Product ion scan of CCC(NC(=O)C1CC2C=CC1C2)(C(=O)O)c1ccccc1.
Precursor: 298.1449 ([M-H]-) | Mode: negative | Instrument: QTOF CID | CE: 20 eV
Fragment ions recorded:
254.1553:100[C17H20NO-] 188.1077:15[C12H14NO-] 237.1275:12[C17H17O-] 176.1076:4[C11H14NO-] 226.1236:3[C15H16NO-]
Collision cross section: 249.5
